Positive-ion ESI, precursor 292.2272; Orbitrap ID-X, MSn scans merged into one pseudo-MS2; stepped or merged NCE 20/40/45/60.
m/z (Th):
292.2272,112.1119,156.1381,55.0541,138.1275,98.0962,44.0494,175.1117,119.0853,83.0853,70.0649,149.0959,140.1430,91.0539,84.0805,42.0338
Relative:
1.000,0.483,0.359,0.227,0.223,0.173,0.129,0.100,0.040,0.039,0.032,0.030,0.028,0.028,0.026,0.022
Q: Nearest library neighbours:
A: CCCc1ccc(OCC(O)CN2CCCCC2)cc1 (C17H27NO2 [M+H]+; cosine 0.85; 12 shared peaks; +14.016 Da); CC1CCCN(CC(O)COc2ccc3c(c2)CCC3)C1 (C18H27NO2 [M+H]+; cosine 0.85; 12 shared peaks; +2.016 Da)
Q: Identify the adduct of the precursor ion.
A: [M+H]+
Q: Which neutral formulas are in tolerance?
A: C18H29NO2 (+0.3 ppm), C13H30ClN5 (+3.3 ppm), C15H30FNO3 (-3.6 ppm); 4 CHNOPSFCl formulas within 5 ppm
Q: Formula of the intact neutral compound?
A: C18H29NO2
Q: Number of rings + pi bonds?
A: 5
Q: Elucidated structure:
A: Cc1c(C)cc(C)cc1OCC(O)CN1CCCCC1C
